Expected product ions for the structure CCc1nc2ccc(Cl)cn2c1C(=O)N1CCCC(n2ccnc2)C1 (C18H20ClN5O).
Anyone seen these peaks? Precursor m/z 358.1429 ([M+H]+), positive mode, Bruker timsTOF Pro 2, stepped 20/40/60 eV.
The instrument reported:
111.995   105; 144.069   22; 179.038   183; 207.033   1000; 290.107   215; 358.144   387
Ion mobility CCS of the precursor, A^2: 187.7
